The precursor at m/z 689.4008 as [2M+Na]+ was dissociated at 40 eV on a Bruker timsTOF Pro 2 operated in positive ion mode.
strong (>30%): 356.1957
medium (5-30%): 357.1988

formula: C18H27N3O3
